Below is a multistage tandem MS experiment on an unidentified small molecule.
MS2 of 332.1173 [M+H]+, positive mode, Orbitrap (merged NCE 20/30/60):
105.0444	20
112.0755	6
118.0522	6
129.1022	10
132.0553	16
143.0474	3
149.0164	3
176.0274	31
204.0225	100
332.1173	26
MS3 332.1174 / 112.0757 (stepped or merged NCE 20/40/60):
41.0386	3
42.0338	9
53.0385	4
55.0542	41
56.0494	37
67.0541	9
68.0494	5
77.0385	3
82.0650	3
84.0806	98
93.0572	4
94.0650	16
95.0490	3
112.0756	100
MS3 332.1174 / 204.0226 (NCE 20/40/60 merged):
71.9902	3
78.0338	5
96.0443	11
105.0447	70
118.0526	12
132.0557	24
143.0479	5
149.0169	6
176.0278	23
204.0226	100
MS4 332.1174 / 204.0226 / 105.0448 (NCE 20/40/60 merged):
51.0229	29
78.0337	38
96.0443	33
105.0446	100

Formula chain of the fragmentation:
C15H18N5O2S+, minus C9H8N4OS gives C6H10NO+
C15H18N5O2S+, minus C6H12N2O gives C9H6N3OS+, minus C3HNOS gives C6H5N2+
Empirical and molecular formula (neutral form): C15H17N5O2S
Which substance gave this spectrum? 1-[4-AMINO-3-(PYRIDIN-2-YL)-1,2-THIAZOLE-5-CARBONYL]PIPERIDINE-4-CARBOXAMIDE
Q: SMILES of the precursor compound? NC(=O)C1CCN(C(=O)c2snc(-c3ccccn3)c2N)CC1
